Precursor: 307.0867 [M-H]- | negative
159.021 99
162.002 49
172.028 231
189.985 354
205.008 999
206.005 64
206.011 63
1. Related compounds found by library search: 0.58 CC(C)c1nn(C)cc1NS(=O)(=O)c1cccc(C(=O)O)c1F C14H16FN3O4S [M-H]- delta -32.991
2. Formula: C13H16N4O3S
3. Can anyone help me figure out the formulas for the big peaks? 205.008 C9H5N2O2S-; 162.002 C8H4NOS-
4. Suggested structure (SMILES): COc1cc2nc(C)sc2cc1NC(=O)C(C)NC(N)=O
5. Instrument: Bruker timsTOF Pro 2
6. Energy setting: 60 eV
7. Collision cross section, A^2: 174.1
